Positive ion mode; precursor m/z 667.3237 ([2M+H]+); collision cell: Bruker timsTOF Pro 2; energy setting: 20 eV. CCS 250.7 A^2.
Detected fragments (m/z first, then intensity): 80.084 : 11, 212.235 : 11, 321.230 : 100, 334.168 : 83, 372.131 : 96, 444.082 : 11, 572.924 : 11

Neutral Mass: 333.1576
Formula: C18H23NO5
Fragments: 334.168 C18H24NO5+
